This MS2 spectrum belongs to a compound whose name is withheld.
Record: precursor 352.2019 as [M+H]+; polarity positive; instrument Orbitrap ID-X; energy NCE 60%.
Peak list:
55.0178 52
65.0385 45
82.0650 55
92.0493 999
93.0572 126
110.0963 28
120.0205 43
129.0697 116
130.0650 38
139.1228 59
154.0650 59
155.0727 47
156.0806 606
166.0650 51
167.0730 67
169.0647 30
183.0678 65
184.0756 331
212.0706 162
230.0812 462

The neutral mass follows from [M+H]+ as 352.2019 - 1.0073 = 351.1946 Da.
A 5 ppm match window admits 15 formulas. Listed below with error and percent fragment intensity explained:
C21H25N3O2 -0.2 ppm, 87%
C14H25N9S -2.1 ppm, 65%
C16H26ClN7 +2.3 ppm, 74%
C14H22FN9O +4.2 ppm, 79%
Only C21H25N3O2 explains m/z 212.0706, assigning it to C13H10NO2+; C14H22FN9O does not.
Formula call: C21H25N3O2 | -0.2 ppm | RDBE 11
So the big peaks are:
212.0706 C13H10NO2+, loss of C8H16N2
184.0756 C12H10NO+, loss of C9H16N2O
156.0806 C11H10N+, loss of C10H16N2O2
93.0572 C6H7N+, loss of C15H19N2O2
92.0493 C6H6N+, loss of C15H20N2O2
These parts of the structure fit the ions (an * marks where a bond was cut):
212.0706 *C(=O)c1cccc(OCc2cccnc2)c1
184.0756 *c1cccc(OCc2cccnc2)c1
93.0572 *Cc1cccnc1
92.0493 *Cc1cccnc1
Taken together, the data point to O=C(c1cccc(OCc2cccnc2)c1)N1CCC2CNCC2CC1 (C21H25N3O2).
